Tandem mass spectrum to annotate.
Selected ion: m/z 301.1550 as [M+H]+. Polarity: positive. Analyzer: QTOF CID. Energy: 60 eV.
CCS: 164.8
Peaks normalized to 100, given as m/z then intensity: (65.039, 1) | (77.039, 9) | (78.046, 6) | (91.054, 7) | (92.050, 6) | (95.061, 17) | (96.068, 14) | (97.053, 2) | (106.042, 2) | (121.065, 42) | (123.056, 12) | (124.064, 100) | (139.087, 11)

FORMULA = C17H20N2O3
SMILES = COc1ccc(CCC(=O)Nc2nc(C)ccc2OC)cc1
NAME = N-(3-methoxy-6-methylpyridin-2-yl)-3-(4-methoxyphenyl)propanamide
